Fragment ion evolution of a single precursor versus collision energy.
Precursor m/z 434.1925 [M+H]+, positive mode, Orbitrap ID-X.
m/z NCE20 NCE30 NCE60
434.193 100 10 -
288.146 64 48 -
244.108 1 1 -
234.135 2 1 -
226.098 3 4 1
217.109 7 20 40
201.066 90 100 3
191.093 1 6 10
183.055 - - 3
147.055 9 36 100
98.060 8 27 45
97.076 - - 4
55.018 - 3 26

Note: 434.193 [C22H24N7O3+] is the top peak at low CE, replaced by 147.055 [C8H7N2O+] once the energy is high.
Chemical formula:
C22H23N7O3
Any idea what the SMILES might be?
Cc1cc(C)n(-c2ccc(=O)n(CCNC(=O)CCn3cnc4ccccc4c3=O)n2)n1
